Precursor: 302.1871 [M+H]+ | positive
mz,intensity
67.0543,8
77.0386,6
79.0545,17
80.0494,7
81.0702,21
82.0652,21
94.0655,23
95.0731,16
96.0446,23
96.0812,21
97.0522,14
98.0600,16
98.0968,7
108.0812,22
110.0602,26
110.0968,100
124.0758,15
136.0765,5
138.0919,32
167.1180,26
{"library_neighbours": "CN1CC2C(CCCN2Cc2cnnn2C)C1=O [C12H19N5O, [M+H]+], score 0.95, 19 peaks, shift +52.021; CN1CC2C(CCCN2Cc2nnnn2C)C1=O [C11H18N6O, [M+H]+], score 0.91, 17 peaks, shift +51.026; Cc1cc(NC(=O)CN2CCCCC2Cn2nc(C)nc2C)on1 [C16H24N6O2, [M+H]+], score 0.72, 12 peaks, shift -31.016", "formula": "C17H23N3O2", "fragments": "167.1180 C9H15N2O+, 138.0919 C8H12NO+, 110.0968 C7H12N+, 110.0602 C6H8NO+, 108.0812 C7H10N+, 96.0446 C5H6NO+, 94.0655 C6H8N+, 81.0702 C6H9+", "smiles": "CN1CC2C(CCCN2CC(=O)N(C)c2ccccc2)C1=O", "instrument": "Bruker timsTOF Pro 2", "collision_energy": "60 eV", "ccs": "173.5"}
